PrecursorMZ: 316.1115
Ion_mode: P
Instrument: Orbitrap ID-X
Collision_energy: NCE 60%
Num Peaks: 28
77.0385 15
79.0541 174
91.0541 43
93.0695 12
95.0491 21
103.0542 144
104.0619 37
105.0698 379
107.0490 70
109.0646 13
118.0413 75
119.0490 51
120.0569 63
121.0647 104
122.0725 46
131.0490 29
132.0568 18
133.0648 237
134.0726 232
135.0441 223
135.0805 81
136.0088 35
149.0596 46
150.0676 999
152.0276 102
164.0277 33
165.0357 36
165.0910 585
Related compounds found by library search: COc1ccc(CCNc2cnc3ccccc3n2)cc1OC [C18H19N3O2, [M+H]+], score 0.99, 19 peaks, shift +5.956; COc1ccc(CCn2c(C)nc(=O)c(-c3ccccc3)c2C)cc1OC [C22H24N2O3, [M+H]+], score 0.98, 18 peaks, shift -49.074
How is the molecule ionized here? [M+H]+
Formula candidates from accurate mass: C16H17N3O2S (+0.2 ppm), C9H17N9S2 (-1.9 ppm), C13H18FN3O3S (-3.4 ppm), C11H12F3N7O (-4.2 ppm); 23 CHNOPSFCl formulas within 5 ppm
Top-ranked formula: C16H17N3O2S
Are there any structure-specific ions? 121.0647 = methoxybenzyl
Detected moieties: methoxy, benzene ring, thiophene, pyrimidine
Annotation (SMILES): COc1ccc(CCNc2ncnc3sccc23)cc1OC
